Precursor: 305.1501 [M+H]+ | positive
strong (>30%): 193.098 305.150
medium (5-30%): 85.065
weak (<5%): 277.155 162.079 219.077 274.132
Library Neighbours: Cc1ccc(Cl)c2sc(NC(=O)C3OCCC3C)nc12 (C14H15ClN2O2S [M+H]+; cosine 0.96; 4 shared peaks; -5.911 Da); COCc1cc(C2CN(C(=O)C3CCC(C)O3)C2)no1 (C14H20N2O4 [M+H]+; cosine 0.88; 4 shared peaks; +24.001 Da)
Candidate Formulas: C16H20N2O4 (+1.7 ppm), C17H16N6 (-2.7 ppm), C10H21N6O3P (+5.1 ppm); 29 CHNOPSFCl formulas within 10 ppm
Formula: C16H20N2O4
Fragments: 277.155 C15H21N2O3+, 193.098 C10H13N2O2+, 85.065 C5H9O+
Smiles: COc1ccc(Cc2noc(C3OCCC3C)n2)cc1OC
Instrument: Bruker timsTOF Pro 2
Collision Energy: 20 eV
Ccs: 174.9
